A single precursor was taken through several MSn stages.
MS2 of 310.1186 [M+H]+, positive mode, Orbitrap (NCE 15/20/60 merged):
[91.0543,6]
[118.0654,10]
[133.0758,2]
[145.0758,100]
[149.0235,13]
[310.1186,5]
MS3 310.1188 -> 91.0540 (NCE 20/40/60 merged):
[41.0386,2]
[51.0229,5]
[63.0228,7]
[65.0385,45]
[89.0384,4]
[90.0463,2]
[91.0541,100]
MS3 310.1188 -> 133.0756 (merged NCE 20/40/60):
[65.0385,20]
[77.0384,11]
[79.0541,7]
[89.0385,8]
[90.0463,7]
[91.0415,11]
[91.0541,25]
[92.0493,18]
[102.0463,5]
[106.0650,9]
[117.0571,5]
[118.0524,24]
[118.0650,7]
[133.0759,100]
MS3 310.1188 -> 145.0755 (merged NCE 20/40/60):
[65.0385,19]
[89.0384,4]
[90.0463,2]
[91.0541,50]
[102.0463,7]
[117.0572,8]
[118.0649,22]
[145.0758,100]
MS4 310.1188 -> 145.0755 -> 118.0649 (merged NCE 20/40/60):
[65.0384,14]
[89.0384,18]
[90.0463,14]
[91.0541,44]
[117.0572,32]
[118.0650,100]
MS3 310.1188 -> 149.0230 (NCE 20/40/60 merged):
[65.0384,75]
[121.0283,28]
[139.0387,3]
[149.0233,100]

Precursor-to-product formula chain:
C17H16N3O3+ -(C10H9N3O3)-> C7H7+
C17H16N3O3+ -(C9H7NO3)-> C8H9N2+
C17H16N3O3+ -(C8H7NO3)-> C9H9N2+ -(CHN)-> C8H8N+
C17H16N3O3+ -(C9H11N3)-> C8H5O3+
Provide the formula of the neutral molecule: C17H15N3O3
Structural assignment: Cn1nc(CNC(=O)c2ccc3c(c2)OCO3)c2ccccc21
